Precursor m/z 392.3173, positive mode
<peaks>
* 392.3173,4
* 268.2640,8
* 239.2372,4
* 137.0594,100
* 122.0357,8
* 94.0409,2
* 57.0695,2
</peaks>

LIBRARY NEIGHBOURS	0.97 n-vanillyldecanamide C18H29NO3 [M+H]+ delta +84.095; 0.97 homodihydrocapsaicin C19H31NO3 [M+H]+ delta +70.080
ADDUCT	[M+H]+
CANDIDATE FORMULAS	C21H42FNO4 (+0.6 ppm), C22H38FN5 (-2.8 ppm), C24H41NO3 (+3.5 ppm); 5 CHNOPSFCl formulas within 5 ppm
FORMULA	C24H41NO3
PRECURSOR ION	C24H42NO3+
FRAGMENTS	268.2640 C17H34NO+; 137.0594 C8H9O2+; 122.0357 C7H6O2+
CLASS	Phenols
SMILES	CCCCCCCCCCCCCCCC(=O)NCc1ccc(O)c(OC)c1
NAME	Palvanil
INSTRUMENT	Orbitrap ID-X
COLLISION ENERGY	merged NCE 15/20/60
